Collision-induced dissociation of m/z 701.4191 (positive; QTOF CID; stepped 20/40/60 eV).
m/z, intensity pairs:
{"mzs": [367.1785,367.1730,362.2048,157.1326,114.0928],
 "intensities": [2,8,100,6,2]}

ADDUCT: [2M+Na]+
FRAGMENTS: 362.2048 C17H29N3NaO4+; 157.1326 C8H17N2O+
FORMULA: C17H29N3O4
RDBE: 5
SMILES: C(C(O)CN1CCOCC1)N(C)C(=O)c1cc(C(CC)CC)no1
